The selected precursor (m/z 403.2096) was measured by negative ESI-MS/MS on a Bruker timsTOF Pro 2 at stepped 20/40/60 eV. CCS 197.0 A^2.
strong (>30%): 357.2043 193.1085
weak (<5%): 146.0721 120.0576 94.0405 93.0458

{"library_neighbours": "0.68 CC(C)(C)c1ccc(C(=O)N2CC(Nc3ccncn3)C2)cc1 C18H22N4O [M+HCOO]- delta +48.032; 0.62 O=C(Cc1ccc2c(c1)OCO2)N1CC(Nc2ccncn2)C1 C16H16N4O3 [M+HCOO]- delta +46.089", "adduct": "[M+HCOO]-", "formula": "C18H26N6O2", "rdbe": "9", "groups": "amide; pyrazole; pyrimidine", "smiles": "C1(NC(=O)Cc2c(C)nn(CC)c2C)CCOCC1Nc1ccncn1"}
